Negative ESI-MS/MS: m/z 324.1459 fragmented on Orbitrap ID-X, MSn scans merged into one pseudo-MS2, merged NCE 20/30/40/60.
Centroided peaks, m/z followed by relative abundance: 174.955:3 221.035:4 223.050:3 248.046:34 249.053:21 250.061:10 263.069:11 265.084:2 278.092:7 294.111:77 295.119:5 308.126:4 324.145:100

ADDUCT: [M-H]-
NEUTRAL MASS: 325.1539
FORMULA: C17H19N5O2
FRAGMENTS: 295.119 C16H15N4O2-; 294.111 C16H14N4O2-; 278.092 C16H12N3O2-; 263.069 C15H9N3O2-; 250.061 C14H8N3O2-; 249.053 C14H7N3O2-; 248.046 C14H6N3O2-; 221.035 C13H5N2O2-
SMILES: NCCNc1ccc(NCCN)c2c1C(=O)c1ccncc1C2=O
NAME: Pixantrone
